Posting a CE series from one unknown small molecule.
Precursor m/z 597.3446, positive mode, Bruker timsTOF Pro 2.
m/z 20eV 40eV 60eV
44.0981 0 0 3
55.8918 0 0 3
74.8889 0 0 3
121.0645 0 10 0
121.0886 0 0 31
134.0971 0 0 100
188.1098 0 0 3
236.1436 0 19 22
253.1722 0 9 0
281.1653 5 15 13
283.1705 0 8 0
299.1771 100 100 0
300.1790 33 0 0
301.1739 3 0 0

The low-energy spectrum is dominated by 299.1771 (C18H23N2O2+), the high-energy spectrum by 134.0971 (C9H12N+).
Q: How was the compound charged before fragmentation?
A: [2M+H]+
Q: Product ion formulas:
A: 299.1771 C18H23N2O2+; 281.1653 C18H21N2O+; 134.0971 C9H12N+; 121.0886 C8H11N+; 121.0645 C8H9O+
Q: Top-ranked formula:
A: C18H22N2O2
Q: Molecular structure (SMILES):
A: Cc1cccc(C)c1NCC(=O)NCc1cccc(CO)c1
